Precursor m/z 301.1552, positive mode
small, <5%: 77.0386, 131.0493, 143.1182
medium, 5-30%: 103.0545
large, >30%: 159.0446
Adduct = [M+H]+
Formula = C17H20N2O3
Groups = amide, tertiary amine, benzene ring, morpholine, pyrrolidine, furan
Smiles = Cc1oc2ccccc2c1C(=O)N1CC2OCCN(C)C2C1
Instrument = Bruker timsTOF Pro 2
Collision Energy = 40 eV
Ccs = 167.4
